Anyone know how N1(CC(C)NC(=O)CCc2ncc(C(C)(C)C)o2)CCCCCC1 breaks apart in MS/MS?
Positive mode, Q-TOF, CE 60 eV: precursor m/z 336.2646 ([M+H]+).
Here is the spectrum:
ms2 <- data.frame(peak_mz = c(98.0971, 179.1185, 81.0702, 112.0764, 134.0972, 140.1438, 124.0761, 79.0545, 139.0996, 137.1078, 162.0922, 96.0815),
  rel_int = c(100, 53, 10, 9, 8, 8, 8, 6, 6, 4, 4, 3))
CCS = 189.5
